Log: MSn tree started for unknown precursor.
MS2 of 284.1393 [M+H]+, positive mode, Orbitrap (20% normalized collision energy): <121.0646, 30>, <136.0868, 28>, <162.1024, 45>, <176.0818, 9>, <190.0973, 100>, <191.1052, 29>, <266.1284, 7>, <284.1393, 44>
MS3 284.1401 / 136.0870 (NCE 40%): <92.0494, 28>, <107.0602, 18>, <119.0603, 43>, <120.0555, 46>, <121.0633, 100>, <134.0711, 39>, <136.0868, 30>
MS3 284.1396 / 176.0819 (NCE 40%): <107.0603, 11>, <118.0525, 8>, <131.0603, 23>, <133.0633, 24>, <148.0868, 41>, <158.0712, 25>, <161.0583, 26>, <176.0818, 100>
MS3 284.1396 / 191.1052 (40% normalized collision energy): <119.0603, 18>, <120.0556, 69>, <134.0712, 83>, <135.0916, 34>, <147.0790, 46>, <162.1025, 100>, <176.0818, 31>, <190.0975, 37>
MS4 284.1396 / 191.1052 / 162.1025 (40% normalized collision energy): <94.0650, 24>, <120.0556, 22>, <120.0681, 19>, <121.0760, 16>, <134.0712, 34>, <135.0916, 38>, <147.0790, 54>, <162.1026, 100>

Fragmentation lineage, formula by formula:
C16H18N3O2+, minus C9H8O2 gives C7H10N3+
C16H18N3O2+, minus C7H8O gives C9H10N3O+
C16H18N3O2+, minus C6H5O gives C10H13N3O+, minus CHO gives C9H12N3+
{"formula": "C16H17N3O2", "smiles": "CC(Oc1ccccc1)C(=O)Nc1nccnc1C1CC1"}
